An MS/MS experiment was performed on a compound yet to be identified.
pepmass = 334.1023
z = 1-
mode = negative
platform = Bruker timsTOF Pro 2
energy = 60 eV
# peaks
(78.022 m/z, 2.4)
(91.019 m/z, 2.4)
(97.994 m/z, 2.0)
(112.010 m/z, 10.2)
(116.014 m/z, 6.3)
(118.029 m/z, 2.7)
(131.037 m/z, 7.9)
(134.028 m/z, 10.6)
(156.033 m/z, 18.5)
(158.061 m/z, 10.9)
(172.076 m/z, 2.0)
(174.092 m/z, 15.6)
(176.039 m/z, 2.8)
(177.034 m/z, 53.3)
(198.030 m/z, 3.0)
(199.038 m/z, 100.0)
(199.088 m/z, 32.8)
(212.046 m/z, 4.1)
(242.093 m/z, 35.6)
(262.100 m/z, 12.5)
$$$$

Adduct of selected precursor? [M-H]-. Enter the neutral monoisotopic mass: 335.1104. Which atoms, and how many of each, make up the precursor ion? C16H17FN3O2S-. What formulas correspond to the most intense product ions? 199.088 C12H11N2O-; 174.092 C11H12NO-; 158.061 C10H8NO-; 131.037 C8H5NO-; 112.010 C4H4N2S-. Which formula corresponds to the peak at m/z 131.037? C8H5NO-. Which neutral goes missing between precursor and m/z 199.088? C4H6FNOS. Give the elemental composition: C16H18FN3O2S. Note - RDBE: 9. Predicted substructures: amide, benzene ring, thiazole, aryl fluoride. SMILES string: Cc1cnc(NC(=O)c2ccc(NC(=O)CC(C)C)c(F)c2)s1.
